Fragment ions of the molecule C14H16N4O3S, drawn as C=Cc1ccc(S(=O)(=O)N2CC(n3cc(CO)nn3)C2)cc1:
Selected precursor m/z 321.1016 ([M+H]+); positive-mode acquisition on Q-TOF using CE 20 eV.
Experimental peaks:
{"mz_values": [103.0551,107.0610,108.0685,131.0608,167.0166,222.0587,239.1293,275.0847,321.1025],
 "intensity_values": [24,9,4,5,100,27,3,2,18]}
